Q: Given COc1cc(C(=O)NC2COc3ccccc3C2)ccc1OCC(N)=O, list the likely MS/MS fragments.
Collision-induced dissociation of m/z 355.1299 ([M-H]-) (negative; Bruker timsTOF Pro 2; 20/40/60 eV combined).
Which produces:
355.1304 1000; 298.1089 382; 297.1245 359; 223.0725 324; 150.0438 318; 282.1012 263; 151.0280 186; 166.0509 162; 165.0674 150; 283.0850 120; 249.0885 117; 106.0427 104; 176.0592 87; 147.0691 82; 122.0375 75; 136.0528 60; 119.0499 59; 175.0284 58
CCS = 194.1
